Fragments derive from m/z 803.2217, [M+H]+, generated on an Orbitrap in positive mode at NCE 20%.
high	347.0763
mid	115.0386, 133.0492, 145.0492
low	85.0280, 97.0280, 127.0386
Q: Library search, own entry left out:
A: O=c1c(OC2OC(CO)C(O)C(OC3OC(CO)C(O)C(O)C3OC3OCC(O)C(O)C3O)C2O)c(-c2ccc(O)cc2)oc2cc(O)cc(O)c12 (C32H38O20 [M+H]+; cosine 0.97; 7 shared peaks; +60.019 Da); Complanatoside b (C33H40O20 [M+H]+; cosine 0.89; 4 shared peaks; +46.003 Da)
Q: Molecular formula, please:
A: C34H42O22
Q: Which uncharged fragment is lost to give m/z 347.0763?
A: C17H28O14
Q: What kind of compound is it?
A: Phenylpropanoids and polyketides > Flavonoids > Flavonoid glycosides
Q: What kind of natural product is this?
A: Shikimates and Phenylpropanoids; Flavonoids; Flavonols
Q: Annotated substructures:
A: phenol; alcohol; methoxy; glycoside; benzene ring
Q: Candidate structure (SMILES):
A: COc1cc(-c2oc3cc(O)c(OC)c(O)c3c(=O)c2OC2OC(COC3OC(CO)C(O)C(O)C3O)C(O)C(O)C2OC2OCC(O)(CO)C2O)ccc1O
Q: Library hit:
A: 3-O-[b-D-Apiofuranosyl-(1-2)-[b-D-glucopyranosyl-(
